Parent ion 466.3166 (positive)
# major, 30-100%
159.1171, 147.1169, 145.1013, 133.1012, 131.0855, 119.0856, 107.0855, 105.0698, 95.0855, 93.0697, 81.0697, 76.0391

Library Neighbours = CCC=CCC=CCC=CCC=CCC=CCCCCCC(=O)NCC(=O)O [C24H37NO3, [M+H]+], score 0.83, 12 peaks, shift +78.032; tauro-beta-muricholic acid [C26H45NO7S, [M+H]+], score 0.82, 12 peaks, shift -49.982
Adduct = [M+H]+
Candidate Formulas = C26H43NO6 (+0.6 ppm), C24H43ClF3N3 (-0.9 ppm), C20H44N5O5P (+2.8 ppm), C22H42F3N5S (-4.3 ppm), C24H40FN5O3 (-4.7 ppm); 22 CHNOPSFCl formulas within 5 ppm
Formula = C26H43NO6
Fragments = 159.1171 C12H15+; 105.0698 C8H9+; 76.0391 C2H6NO2+
Smiles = OC(=O)CNC(=O)CCC(C)C1CCC2C3C(O)C(O)C4CC(O)CCC4(C)C3CCC12C
Name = Gly-beta-MCA
Instrument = Orbitrap ID-X
Collision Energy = 60% (normalized)
